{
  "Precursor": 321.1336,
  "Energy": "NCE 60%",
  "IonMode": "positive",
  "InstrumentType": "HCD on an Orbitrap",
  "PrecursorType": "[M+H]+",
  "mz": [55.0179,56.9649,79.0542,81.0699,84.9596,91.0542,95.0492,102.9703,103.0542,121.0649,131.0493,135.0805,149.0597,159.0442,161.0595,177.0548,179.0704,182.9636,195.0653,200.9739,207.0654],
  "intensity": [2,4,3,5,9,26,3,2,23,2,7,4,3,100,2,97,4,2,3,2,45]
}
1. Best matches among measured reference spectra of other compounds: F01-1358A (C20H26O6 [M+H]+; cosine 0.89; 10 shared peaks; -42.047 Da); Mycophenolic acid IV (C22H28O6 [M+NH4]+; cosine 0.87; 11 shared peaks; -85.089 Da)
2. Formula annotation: C17H20O6
3. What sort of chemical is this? Organoheterocyclic compounds > Isocoumarans > Isobenzofuranones
4. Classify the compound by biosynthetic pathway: Polyketides > Cyclic polyketides
5. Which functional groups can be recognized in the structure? carboxylic acid; lactone; phenol; methoxy; benzene ring
6. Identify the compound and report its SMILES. COc1c(C)c2c(c(O)c1CC=C(C)CCC(=O)O)C(=O)OC2
7. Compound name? mycophenolic acid
8. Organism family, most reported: Trichocomaceae
